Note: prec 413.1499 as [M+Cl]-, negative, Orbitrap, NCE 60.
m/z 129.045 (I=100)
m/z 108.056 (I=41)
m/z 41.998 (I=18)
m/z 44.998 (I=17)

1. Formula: C20H22N6O2
2. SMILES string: n1cc(C(=O)NCC2CC(OC)CN2c2cc(C)ncn2)cc2ccncc12
